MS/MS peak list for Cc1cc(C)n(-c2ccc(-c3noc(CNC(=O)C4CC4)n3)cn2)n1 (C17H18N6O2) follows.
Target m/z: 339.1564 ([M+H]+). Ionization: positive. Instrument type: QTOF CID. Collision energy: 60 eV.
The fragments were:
103.029, int 77
131.061, int 27
142.053, int 22 C9H6N2+
155.061, int 98 C10H7N2+
156.069, int 100 C10H8N2+
158.072, int 49 C9H8N3+
167.049, int 25
199.099, int 92 C11H11N4+
